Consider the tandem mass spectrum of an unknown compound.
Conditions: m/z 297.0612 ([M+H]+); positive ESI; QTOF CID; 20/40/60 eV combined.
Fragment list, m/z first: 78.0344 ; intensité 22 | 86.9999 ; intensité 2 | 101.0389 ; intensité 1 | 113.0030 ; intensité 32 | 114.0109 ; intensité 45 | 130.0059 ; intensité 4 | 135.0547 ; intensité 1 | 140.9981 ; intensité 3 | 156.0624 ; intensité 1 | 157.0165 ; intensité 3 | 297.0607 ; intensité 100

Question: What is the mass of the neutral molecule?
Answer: 296.0528
Question: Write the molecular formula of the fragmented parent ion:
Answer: C14H12ClF2N2O+
Question: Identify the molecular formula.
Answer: C14H11ClF2N2O
Question: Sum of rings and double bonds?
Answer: 9
Question: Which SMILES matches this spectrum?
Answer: O=C(NCCc1c(F)cccc1F)c1ccncc1Cl
Question: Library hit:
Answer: 3-chloro-N-[2-(2,6-difluorophenyl)ethyl]pyridine-4-carboxamide
